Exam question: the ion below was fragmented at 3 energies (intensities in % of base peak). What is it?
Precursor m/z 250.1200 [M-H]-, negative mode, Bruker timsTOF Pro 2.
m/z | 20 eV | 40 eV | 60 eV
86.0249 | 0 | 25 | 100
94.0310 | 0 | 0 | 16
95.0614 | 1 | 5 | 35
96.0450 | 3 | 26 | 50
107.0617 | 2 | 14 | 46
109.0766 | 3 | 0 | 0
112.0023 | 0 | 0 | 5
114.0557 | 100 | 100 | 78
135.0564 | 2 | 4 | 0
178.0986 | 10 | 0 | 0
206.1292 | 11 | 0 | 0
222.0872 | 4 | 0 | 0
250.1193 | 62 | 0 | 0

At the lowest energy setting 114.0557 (C5H8NO2-) is the base peak; at the highest, 86.0249 (C3H4NO2-) is.
Empirical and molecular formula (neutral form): C12H17N3O3. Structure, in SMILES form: Cc1cc(C)n(CC(=O)NC2(C(=O)O)CCC2)n1.
